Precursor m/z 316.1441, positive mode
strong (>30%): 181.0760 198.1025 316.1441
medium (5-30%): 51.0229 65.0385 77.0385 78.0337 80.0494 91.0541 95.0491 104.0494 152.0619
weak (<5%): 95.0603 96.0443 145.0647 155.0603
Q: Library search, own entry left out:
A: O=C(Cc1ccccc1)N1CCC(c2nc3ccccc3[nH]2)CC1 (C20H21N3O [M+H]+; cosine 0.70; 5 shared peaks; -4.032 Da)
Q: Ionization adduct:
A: [M+H]+
Q: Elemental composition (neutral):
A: C20H17N3O
Q: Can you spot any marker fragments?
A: 91.0541 = benzyl/tropylium, 77.0385 = phenyl
Q: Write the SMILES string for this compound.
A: O=C(Cc1ccccc1)NN=C(c1ccccc1)c1cccnc1
Q: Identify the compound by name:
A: 2-phenyl-N'-[phenyl(3-pyridinyl)methylene]acetohydrazide
Q: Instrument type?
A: Orbitrap ID-X, MSn scans merged into one pseudo-MS2
Q: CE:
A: merged NCE 20/30/40/60
